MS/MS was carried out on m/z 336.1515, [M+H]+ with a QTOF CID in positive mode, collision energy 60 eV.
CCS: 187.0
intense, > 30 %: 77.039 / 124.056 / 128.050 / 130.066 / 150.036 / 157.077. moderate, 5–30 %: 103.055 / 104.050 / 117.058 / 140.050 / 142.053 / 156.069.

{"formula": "C20H18FN3O", "smiles": "O=C(Cc1cnn(-c2ccccc2)c1)N1CCCc2ccc(F)cc21"}
